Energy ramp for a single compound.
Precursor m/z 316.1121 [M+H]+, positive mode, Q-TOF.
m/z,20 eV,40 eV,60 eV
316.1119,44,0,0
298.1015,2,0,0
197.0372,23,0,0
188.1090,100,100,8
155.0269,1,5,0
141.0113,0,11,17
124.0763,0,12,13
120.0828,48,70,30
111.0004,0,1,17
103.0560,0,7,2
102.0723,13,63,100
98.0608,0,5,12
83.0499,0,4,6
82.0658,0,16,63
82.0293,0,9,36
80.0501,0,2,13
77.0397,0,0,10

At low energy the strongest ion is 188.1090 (C9H15FNO2+), but at high energy 102.0723 (C5H9FN+) outgrows it.
Q: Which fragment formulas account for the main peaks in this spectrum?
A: 188.1090 C9H15FNO2+, 120.0828 C5H11FNO+, 102.0723 C5H9FN+, 98.0608 C5H8NO+, 82.0658 C5H8N+, 82.0293 C4H4NO+
Q: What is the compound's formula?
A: C15H19ClFNO3
Q: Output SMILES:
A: Clc1ccccc1OCCCC(=O)N1CC(F)CC1CO
